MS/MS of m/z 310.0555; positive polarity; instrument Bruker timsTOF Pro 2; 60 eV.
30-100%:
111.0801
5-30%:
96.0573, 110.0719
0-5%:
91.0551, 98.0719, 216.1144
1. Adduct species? [M+H]+
2. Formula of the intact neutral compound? C13H16BrN3O
3. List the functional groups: benzene ring; aryl bromide
4. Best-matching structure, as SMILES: c1(C)cc(OCc2nnc(C)n2C)cc(C)c1Br
